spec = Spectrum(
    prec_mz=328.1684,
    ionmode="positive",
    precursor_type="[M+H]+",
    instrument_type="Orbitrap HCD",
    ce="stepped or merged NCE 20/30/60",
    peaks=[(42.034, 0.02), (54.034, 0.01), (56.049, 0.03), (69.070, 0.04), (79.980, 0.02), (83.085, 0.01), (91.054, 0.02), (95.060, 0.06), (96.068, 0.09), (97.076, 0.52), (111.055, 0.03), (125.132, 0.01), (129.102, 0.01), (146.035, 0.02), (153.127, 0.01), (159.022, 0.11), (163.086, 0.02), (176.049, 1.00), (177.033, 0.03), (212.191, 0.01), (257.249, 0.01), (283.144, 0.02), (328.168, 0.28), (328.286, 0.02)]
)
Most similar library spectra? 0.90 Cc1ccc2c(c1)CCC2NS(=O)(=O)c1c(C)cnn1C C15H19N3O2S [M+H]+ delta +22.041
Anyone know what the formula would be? C15H25N3O3S
Which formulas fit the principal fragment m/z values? 176.049 C5H10N3O2S+, 159.022 C5H7N2O2S+, 97.076 C5H9N2+
SMILES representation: Cc1nn(C)cc1S(=O)(=O)NC(=O)CC1CCC(C)(C)CC1
